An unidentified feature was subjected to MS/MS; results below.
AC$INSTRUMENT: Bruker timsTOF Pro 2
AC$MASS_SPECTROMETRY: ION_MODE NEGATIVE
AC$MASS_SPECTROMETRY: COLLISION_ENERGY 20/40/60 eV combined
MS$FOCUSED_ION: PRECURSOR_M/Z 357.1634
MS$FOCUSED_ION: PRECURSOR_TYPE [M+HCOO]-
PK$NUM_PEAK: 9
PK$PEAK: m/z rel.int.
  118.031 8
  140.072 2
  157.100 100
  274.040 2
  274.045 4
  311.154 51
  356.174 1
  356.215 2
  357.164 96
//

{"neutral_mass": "312.1649", "precursor_ion": "C17H23F2N2O4-", "fragments": "157.100 C7H13N2O2-", "formula": "C16H22F2N2O2", "rdbe": "6", "groups": "alcohol, urea, benzene ring, aryl fluoride", "smiles": "CC(CNC(=O)NC1CCC(O)CC1)c1ccc(F)c(F)c1"}
